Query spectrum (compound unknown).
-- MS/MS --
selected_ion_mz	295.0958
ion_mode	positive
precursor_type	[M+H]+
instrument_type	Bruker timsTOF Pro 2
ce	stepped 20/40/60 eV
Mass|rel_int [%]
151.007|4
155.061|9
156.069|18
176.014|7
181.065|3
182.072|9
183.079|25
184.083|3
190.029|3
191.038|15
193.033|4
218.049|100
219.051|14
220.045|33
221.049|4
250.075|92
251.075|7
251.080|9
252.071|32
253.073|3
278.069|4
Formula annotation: C13H15ClN4O2. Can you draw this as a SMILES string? COC1CC(C(N)=O)N(c2ncc(Cl)c(C)c2C#N)C1.
